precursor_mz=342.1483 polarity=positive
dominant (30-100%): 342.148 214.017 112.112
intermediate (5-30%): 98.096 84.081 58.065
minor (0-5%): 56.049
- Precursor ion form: [M+H]+
- Which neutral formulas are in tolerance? C15H23N3O4S (+0.3 ppm), C13H17F2N7O2 (-0.5 ppm), C16H24FN3S2 (+4.3 ppm), C20H20FNO3 (-5.0 ppm); 28 CHNOPSFCl formulas within 5 ppm
- Identify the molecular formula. C15H23N3O4S
- Elemental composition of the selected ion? C15H24N3O4S+
- Key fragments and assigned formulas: 214.017 C8H8NO4S+, 112.112 C7H14N+, 98.096 C6H12N+, 84.081 C5H10N+, 58.065 C3H8N+
- Any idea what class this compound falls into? Benzene and substituted derivatives / Benzenesulfonamides
- Title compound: Levosulpiride
- Which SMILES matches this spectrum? CCN1CCCC1CNC(=O)c1cc(S(N)(=O)=O)ccc1OC
- Which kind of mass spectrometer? Orbitrap ID-X
- CE: merged NCE 20/45/60
